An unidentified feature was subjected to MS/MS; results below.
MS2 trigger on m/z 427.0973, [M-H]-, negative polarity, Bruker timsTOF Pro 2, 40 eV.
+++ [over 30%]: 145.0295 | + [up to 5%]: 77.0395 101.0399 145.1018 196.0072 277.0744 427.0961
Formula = C21H20N2O6S
Groups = amide; sulfonamide; benzene ring; morpholine
Smiles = Cc1ccc(NC(=O)c2cc(=O)c3ccccc3o2)cc1S(=O)(=O)N1CCOCC1
